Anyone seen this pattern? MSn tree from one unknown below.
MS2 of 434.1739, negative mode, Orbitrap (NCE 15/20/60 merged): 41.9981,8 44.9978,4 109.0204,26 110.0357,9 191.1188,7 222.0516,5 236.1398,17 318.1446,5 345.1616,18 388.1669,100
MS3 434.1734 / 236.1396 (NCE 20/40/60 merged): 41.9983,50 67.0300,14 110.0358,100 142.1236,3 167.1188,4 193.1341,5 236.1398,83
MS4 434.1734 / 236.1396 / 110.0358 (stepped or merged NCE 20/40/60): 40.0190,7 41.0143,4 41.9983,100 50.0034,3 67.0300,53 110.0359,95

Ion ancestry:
C18H26F2N3O7-, minus C6H8F2O5 gives C12H18N3O2-, minus C8H14O gives C4H4N3O-
1. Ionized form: [M+HCOO]-
2. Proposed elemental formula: C17H25F2N3O5
3. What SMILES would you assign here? C1(n2ccc(NC(=O)C(CCC)CCC)nc2=O)OC(CO)C(O)C1(F)F
